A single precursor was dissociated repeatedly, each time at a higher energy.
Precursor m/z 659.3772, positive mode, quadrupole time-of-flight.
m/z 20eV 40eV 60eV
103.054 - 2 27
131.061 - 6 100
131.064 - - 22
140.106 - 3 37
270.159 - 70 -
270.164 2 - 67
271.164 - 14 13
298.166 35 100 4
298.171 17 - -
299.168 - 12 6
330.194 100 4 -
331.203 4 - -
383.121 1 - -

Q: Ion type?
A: [2M+H]+
Q: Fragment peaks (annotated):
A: 330.194 C17H24N5O2+, 298.166 C16H20N5O+, 140.106 C8H14NO+, 103.054 C8H7+
Q: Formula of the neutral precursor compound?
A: C17H23N5O2
Q: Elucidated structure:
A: COC1CCC(CC(=O)NCc2ccc(-c3nnn[nH]3)cc2)CC1
